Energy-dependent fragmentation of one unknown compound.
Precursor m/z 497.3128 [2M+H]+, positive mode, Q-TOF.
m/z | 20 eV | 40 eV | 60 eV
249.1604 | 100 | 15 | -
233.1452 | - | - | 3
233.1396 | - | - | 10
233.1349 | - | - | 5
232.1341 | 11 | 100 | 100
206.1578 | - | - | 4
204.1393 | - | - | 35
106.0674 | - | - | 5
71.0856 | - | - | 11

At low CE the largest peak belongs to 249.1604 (C14H21N2O2+); by high CE, 232.1341 (C14H18NO2+) is largest.
Fragmentation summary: 249.1604 C14H21N2O2+; 232.1341 C14H18NO2+; 204.1393 C13H18NO+; 71.0856 C5H11+. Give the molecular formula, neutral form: C14H20N2O2. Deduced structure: CCC(C)(C)C(=O)Nc1ccc(C)c(C(N)=O)c1.
